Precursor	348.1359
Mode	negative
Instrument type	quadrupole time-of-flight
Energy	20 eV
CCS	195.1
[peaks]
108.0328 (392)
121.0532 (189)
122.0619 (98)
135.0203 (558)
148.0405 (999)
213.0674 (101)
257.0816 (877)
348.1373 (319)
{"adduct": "[M-H]-", "neutral_mass": "349.1426", "formula": "C20H19N3O3", "name": "1-[6-(benzyloxy)pyridin-3-yl]-3-[(3-hydroxyphenyl)methyl]urea", "smiles": "c1ccc(CNC(=O)Nc2ccc(OCc3ccccc3)nc2)cc1O"}
